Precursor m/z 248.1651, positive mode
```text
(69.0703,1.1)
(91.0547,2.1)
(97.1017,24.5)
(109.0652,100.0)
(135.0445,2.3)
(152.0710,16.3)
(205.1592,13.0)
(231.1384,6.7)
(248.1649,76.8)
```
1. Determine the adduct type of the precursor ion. [M+H]+
2. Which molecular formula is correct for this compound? C15H21NO2
3. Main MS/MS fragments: 231.1384 C15H19O2+; 205.1592 C14H21O+; 152.0710 C8H10NO2+; 109.0652 C7H9O+; 97.1017 C7H13+
4. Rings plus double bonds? 6
5. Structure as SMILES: c1cc(C)c(OCCC2CCCC2)cc1C(N)=O
6. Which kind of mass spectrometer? Bruker timsTOF Pro 2
7. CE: 20 eV
8. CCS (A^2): 170.7
